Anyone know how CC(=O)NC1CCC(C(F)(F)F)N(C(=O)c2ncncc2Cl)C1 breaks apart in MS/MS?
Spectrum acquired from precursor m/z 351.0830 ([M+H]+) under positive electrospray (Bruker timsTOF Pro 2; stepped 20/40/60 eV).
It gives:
85.9799	17
95.0299	3
112.9910	34
115.0066	3
115.0362	9
135.0426	5
140.9863	15
152.0691	30 (C6H9F3N+)
158.0123	4
178.0480	3 (C7H7F3NO+)
195.0759	4
237.0852	5 (C9H12F3N2O2+)
264.0519	5 (C10H10ClF3N3+)
292.0465	22 (C11H10ClF3N3O+)
309.0731	20 (C11H13ClF3N4O+)
351.0837	100 (C13H15ClF3N4O2+)
Collision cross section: 166.3
